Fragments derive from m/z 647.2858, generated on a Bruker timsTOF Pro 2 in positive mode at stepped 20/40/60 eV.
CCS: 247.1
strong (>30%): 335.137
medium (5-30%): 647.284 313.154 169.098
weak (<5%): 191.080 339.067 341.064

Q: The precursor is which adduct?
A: [2M+Na]+
Q: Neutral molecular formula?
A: C18H20N2O3
Q: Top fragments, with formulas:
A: 335.137 C18H20N2NaO3+; 191.080 C8H12N2NaO2+; 169.098 C8H13N2O2+
Q: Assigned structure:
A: CCN1CCN(CCOc2ccc3ccccc3c2)C(=O)C1=O
